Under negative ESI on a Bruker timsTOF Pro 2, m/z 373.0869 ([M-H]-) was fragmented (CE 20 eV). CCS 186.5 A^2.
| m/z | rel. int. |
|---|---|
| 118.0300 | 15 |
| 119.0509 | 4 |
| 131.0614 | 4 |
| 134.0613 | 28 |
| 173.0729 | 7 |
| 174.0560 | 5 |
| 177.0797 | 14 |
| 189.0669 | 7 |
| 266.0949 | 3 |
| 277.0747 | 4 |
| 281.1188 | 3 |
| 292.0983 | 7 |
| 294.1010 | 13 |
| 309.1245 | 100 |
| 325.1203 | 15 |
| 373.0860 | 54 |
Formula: C18H18N2O5S
Rdbe: 11
Smiles: c12cccc(OC)c1OCC(NS(=O)(=O)Cc1noc3ccccc13)C2
Name: 1-(1,2-benzoxazol-3-yl)-N-(8-methoxy-3,4-dihydro-2H-1-benzopyran-3-yl)methanesulfonamide
